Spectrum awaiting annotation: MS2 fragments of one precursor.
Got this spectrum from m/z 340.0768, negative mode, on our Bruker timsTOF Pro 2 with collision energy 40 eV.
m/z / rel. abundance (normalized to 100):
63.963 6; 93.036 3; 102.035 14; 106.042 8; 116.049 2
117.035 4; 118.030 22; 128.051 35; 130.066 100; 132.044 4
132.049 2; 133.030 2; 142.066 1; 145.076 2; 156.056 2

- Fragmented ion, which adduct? [M-H]-
- Which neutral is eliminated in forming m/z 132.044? C9H8N2O2S
- Elemental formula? C17H15N3O3S
- Substructures: nitrile; sulfonamide; benzene ring
- Suggested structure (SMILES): CC(NS(=O)(=O)Cc1noc2ccccc12)c1ccc(C#N)cc1
